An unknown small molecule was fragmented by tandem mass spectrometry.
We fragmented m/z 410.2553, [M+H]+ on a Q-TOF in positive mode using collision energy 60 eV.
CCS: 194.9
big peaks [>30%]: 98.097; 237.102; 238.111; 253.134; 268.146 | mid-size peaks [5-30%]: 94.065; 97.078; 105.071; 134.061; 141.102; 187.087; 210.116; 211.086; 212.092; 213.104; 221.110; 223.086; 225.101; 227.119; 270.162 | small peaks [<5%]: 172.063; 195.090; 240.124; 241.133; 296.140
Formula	C23H31N5O2
Smiles	C1(NC(=O)N2CCC(c3nccc(-c4ccccc4OC)n3)CC2)CCCCNC1
